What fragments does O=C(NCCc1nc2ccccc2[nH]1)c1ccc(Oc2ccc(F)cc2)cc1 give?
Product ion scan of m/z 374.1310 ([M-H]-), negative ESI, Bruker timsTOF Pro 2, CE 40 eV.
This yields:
130.053[5] C8H6N2-
131.062[100] C8H7N2-
143.062[15]
186.067[2] C10H8N3O-
374.131[3] C22H17FN3O2-
